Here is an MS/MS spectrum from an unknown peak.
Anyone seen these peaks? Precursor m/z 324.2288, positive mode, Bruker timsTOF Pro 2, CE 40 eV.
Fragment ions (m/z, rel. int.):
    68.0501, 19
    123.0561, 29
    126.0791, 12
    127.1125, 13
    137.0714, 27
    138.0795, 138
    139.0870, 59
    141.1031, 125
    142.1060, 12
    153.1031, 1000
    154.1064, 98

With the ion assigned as [M+H]+, the free molecule has mass 324.2288 - 1.0073 = 323.2215.
15 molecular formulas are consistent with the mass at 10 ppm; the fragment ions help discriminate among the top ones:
C10H29N9OS -0.2 ppm, 11%
C17H29N3O3 +2.0 ppm, 93%
C11H30N7O2P +5.1 ppm, 11%
C10H26FN9O2 +6.7 ppm, 20%
C12H27F2N7O -9.3 ppm, 20%
C17H29N3O3 explains the most fragment signal, so it is taken as the formula (+2.0 ppm, 5 rings plus double bonds).
Fragment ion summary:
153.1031 C8H13N2O+, loss of C9H17NO2
141.1031 C7H13N2O+, loss of C10H17NO2
139.0870 C7H11N2O+, loss of C10H19NO2
138.0795 C7H10N2O+, loss of C10H20NO2
Rough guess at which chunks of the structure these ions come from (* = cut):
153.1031 *Cc1c(CC)nn(C)c1OC
141.1031 *c1c(CC)nn(C)c1OC
139.0870 *c1c(CC)nn(C)c1OC
138.0795 *c1c(CC)nn(C)c1OC
Conclusion: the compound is CCc1nn(C)c(OC)c1CNC(=O)C1CCCOC1C(C)C, formula C17H29N3O3.
